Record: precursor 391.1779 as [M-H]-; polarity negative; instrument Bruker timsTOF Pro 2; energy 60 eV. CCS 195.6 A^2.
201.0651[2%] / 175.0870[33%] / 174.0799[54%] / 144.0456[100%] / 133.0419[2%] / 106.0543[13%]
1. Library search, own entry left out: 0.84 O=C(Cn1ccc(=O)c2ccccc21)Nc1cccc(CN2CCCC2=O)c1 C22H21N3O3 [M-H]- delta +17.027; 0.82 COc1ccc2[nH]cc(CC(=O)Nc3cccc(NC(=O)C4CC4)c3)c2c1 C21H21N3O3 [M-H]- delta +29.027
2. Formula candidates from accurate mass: C22H24N4O3 (+0.9 ppm), C16H25N8O2P (+3.5 ppm), C13H30ClFN4O6 (+3.5 ppm), C10H30FN8O3PS (-8.0 ppm); 91 CHNOPSFCl formulas within 10 ppm
3. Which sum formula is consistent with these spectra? C22H24N4O3
4. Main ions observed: 175.0870 C10H11N2O-; 174.0799 C10H10N2O-; 144.0456 C9H6NO-; 106.0543 C6H6N2-
5. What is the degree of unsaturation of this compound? 13
6. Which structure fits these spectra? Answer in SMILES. COc1ccc2[nH]cc(CCNC(=O)Nc3ccc(NC(=O)C4CC4)cc3)c2c1
